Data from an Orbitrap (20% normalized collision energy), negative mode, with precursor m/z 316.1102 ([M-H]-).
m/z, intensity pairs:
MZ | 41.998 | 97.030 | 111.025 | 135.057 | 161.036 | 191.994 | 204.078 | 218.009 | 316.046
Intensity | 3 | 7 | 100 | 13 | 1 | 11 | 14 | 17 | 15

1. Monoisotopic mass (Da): 317.1176
2. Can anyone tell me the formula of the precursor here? C16H15FN3O3-
3. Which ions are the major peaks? 204.078 C10H10N3O2-, 135.057 C7H7N2O-, 111.025 C6H4FO-
4. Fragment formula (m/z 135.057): C7H7N2O-
5. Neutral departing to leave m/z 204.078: C6H5FO
6. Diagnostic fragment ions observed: 41.998 = cyanate
7. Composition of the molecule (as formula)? C16H16FN3O3
8. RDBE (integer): 10
9. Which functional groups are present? amide, urea, benzene ring, aryl fluoride
10. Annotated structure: NC(=O)c1cccc(NC(=O)NCCOc2ccc(F)cc2)c1
